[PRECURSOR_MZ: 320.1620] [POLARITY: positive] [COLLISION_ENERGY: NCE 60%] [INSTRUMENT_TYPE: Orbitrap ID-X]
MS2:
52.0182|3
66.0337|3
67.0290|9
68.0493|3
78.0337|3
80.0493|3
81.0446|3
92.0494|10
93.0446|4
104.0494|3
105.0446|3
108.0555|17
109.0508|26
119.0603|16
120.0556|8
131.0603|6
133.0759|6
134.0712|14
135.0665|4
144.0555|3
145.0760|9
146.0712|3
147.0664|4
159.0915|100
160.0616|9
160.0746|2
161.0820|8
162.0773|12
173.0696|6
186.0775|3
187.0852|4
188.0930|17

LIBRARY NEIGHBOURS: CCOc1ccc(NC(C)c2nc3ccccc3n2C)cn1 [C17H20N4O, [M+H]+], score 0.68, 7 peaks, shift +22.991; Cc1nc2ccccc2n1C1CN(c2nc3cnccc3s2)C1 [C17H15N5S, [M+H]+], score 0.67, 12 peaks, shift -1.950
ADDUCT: [M+H]+
NEUTRAL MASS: 319.1545
FORMULA: C17H17N7
FRAGMENTS: 188.0930 C9H10N5+, 162.0773 C7H8N5+, 161.0820 C8H9N4+, 160.0616 C7H6N5+, 159.0915 C10H11N2+, 145.0760 C9H9N2+, 131.0603 C8H7N2+, 119.0603 C7H7N2+
SMILES: Cc1cc(N2CC(n3c(C)nc4ccccc43)C2)n2ncnc2n1
